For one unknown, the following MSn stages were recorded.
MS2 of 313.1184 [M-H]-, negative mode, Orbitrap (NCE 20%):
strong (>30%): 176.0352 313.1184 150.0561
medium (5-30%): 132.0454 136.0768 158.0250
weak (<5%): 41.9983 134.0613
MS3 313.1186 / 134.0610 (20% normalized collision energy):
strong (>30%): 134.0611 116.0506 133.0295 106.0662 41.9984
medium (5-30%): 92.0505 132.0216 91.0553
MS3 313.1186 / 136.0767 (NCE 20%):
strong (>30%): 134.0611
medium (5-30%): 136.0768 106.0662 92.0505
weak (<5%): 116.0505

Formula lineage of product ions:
C17H17N2O4-, minus C9H9NO3 gives C8H8NO-
C17H17N2O4-, minus C9H7NO3 gives C8H10NO-
FORMULA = C17H18N2O4
CLASS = Phenylacetamides
NAME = HPOB
SMILES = O=C(NO)c1ccc(CC(=O)N(CCO)c2ccccc2)cc1
